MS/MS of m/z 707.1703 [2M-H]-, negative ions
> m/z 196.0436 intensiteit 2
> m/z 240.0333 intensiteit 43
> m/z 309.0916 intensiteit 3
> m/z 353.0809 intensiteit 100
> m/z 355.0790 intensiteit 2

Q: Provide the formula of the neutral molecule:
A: C15H18N2O6S
Q: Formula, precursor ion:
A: C30H35N4O12S2-
Q: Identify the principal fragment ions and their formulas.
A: 240.0333 C10H10NO4S-
Q: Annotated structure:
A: O=C(O)C1COCCN1C(=O)c1cccc(N2CCCS2(=O)=O)c1
Q: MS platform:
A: Bruker timsTOF Pro 2
Q: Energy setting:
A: 20/40/60 eV combined
Q: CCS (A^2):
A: 247.6
